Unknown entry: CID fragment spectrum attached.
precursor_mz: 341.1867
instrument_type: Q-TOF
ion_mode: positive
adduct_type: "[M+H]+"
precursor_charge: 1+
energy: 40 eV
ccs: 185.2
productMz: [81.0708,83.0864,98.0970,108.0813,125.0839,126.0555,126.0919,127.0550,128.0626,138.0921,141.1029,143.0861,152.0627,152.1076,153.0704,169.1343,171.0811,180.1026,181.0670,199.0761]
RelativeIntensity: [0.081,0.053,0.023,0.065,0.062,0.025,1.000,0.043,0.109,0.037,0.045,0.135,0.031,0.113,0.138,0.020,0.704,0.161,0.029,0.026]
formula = C20H24N2O3
smiles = c1cccc2cccc(OC(C)C(=O)NC3CCCC(C(N)=O)C3)c12
